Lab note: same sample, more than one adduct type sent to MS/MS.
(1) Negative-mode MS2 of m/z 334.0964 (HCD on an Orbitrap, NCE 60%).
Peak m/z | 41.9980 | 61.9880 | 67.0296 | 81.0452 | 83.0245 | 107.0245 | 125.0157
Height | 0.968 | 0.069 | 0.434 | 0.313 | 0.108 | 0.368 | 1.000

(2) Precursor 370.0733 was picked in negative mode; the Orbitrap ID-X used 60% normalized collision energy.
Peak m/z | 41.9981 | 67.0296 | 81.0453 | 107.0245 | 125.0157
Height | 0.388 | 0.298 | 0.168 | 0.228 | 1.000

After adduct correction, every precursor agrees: 335.1037 from 334.0964 as [M-H]-, 335.1039 from 370.0733 as [M+Cl]-.
MolecularFormula: C16H18ClN3O3. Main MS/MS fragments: from the [M+Cl]- precursor, 125.0157 C7H6Cl-; 107.0245 C5H3N2O-; 81.0453 C4H5N2-; 67.0296 C3H3N2-; 41.9981 CNO-. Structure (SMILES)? n1(CC(=O)NC(C)(C)Cc2ccccc2Cl)ccc(C(=O)O)n1.
